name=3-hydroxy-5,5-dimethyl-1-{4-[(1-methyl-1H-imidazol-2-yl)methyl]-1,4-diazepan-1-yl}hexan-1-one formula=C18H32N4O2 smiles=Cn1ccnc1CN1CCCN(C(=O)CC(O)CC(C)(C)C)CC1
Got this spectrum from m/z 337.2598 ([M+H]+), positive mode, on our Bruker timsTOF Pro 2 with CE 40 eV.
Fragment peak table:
big peaks: m/z 95.0605 [C5H7N2+] 115.1234 [C6H15N2+]
mid-size peaks: m/z 112.0760 [C6H10NO+] 113.1078 [C6H13N2+] 212.1652 [C12H22NO2+]
small peaks: m/z 168.1390 [C10H18NO+] 194.1542 [C12H20NO+] 255.2081 [C14H27N2O2+]
